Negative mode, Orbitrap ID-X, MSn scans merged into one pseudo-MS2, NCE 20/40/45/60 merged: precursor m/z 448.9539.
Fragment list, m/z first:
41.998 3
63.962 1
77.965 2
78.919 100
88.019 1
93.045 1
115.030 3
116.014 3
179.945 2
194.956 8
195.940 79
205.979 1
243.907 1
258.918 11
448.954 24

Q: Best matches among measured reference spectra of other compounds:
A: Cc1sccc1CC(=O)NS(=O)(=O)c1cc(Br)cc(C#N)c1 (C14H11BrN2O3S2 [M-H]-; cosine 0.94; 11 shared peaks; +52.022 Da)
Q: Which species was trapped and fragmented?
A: [M-H]-
Q: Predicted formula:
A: C14H10BrF3N4O3S
Q: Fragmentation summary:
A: 258.918 C7H4BrN2O2S-, 78.919 Br-
Q: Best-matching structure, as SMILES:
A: N#Cc1cc(Br)cc(S(=O)(=O)NC(=O)Cc2ccn(CC(F)(F)F)n2)c1
